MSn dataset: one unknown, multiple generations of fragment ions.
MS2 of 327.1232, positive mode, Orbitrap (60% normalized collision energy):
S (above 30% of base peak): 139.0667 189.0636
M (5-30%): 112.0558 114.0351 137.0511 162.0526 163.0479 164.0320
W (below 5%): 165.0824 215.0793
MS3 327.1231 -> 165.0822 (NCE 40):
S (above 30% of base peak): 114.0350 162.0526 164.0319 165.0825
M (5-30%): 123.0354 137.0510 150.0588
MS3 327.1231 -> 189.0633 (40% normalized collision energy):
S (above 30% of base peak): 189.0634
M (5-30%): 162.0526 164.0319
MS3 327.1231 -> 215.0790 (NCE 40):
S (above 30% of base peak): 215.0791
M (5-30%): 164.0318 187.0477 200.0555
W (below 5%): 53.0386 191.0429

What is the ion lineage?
C15H15F4N4+ -(C6H5F3N2)-> C9H10FN2+
C15H15F4N4+ -(C7H7FN2)-> C8H8F3N2+
C15H15F4N4+ -(C5H5FN2)-> C10H10F3N2+
{"adduct": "[M+H]+", "formula": "C15H14F4N4", "smiles": "n1cc(F)ccc1N1CCN(c2ccc(C(F)(F)F)cn2)CC1"}
